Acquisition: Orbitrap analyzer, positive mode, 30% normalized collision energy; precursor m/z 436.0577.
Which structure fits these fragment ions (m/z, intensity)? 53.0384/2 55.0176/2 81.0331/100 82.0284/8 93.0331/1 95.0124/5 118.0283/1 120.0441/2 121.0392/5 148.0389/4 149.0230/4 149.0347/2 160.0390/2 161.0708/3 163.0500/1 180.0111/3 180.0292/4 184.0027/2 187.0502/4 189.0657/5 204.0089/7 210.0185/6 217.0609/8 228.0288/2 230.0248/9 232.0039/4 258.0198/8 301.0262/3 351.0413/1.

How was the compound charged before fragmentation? [M+H]+
Determine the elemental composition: C19H12F3N3O4S
What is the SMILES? FC(F)(F)c1cccc2sc(OC3CN(C(=O)c4cc(-c5ccco5)on4)C3)nc12
